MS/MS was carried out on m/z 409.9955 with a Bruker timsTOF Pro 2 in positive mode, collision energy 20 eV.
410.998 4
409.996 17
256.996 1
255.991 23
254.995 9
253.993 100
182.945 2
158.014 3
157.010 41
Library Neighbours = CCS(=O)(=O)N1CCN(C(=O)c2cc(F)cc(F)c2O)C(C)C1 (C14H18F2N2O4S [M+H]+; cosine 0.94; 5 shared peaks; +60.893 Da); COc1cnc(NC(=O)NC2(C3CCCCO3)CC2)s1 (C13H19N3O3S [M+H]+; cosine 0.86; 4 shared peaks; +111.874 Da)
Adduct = [M+H]+
Formula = C16H10BrF2N3O3
Fragments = 157.010 C7H3F2O2+
Smiles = c1c(F)cc(O)c(C(=O)NCc2noc(-c3cccc(Br)c3)n2)c1F
